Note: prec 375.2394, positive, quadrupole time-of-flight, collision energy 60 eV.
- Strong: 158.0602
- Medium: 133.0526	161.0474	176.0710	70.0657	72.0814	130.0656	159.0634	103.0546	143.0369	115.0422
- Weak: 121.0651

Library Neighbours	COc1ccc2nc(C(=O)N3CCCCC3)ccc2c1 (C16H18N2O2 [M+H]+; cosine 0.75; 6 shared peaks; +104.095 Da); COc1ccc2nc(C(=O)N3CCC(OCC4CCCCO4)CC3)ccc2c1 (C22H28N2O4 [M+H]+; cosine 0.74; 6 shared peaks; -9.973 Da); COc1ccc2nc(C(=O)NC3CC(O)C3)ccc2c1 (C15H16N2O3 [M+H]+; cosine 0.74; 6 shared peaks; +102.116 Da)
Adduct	[M+H]+
Neutral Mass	374.2318
Formula	C20H30N4O3
Precursor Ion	C20H31N4O3+
Rdbe	8
Smiles	CNC(=O)C1CCCN1C(=O)NCC(c1cccc(OC)c1)N1CCCC1
